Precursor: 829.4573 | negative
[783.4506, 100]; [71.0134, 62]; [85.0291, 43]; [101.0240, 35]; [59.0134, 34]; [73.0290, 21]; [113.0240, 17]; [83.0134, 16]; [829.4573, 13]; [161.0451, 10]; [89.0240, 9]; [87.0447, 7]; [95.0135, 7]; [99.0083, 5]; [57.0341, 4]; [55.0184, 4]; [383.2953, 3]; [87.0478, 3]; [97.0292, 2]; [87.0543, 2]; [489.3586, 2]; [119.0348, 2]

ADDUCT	[M+HCOO]-
NEUTRAL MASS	784.4609
FORMULA	C41H68O14
FRAGMENTS	783.4506 C41H67O14-; 113.0240 C5H5O3-; 101.0240 C4H5O3-; 85.0291 C4H5O2-; 83.0134 C4H3O2-; 73.0290 C3H5O2-; 71.0134 C3H3O2-; 59.0134 C2H3O2-
NAME	Astragaloside III
SMILES	CC(C)(O)C1CCC(C)(C2C(O)CC3(C)C4CC(O)C5C(C)(C)C(OC6OCC(O)C(O)C6OC6OC(CO)C(O)C(O)C6O)CCC56CC46CCC23C)O1
INSTRUMENT	Orbitrap ID-X
COLLISION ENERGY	stepped or merged NCE 15/20/30/60
